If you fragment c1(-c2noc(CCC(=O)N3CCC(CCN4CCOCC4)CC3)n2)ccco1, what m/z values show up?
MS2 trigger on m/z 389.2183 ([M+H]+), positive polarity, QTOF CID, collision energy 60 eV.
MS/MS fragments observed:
82.029 7% "C4H4NO+"; 95.086 10% "C7H11+"; 100.076 100% "C5H10NO+"; 112.113 87% "C7H14N+"; 120.045 25%; 121.040 6% "C6H5N2O+"; 138.129 7% "C9H16N+"; 182.155 81% "C11H20NO+"
Collision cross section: 186.4
